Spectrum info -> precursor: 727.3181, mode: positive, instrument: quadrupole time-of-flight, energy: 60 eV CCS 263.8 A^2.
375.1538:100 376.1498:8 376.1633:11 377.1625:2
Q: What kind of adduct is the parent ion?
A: [2M+Na]+
Q: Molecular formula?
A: C18H20N6O2
Q: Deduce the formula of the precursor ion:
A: C36H40N12NaO4+
